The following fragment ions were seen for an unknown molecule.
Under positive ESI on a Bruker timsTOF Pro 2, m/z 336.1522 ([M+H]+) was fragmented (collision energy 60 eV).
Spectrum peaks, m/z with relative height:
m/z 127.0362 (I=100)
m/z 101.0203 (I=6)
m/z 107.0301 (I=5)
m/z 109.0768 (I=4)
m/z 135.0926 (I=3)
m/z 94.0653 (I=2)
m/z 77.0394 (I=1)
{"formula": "C17H19F2N3O2", "smiles": "Cc1c(C2CN(Cc3cc(F)cc(F)c3)CC2C(=O)O)cnn1C"}
